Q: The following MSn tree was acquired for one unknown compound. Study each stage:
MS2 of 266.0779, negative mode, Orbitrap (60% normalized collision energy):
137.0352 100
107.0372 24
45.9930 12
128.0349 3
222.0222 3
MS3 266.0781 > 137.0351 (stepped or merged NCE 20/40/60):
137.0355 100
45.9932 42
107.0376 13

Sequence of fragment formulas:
C11H12N3O5- -(C5H7NO3)-> C6H5N2O2-
Q: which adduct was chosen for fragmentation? [M-H]-
Composition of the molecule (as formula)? C11H13N3O5
What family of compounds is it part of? Amino acids, peptides, and analogues
Which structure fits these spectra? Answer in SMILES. [N+](=O)([O-])c1ccc(NC(=O)CCC(N)C(=O)O)cc1
